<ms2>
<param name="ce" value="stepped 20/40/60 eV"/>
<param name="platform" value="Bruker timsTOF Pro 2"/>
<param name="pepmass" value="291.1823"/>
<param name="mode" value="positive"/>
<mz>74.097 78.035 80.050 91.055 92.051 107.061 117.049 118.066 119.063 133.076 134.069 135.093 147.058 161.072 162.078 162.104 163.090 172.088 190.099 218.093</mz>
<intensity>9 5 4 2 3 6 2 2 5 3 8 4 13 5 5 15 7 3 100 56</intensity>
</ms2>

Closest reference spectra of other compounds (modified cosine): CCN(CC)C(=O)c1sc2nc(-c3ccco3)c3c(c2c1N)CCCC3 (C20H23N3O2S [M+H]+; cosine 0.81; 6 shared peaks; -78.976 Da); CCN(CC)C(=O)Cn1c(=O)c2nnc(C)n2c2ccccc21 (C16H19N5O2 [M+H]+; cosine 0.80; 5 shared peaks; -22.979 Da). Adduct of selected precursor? [M+H]+. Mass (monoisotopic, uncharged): 290.1743. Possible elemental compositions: C8H22N10S (+0.2 ppm), C15H22N4O2 (+2.6 ppm), C15H30OS2 (+4.2 ppm), C10H23ClN8 (+5.5 ppm), C10H20F2N8 (-9.9 ppm); 12 CHNOPSFCl formulas within 10 ppm. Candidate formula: C15H22N4O2. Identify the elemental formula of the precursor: C15H23N4O2+. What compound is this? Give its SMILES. CCc1nn(CC(=O)N(CC)CC)c(=O)c(C#N)c1CC.
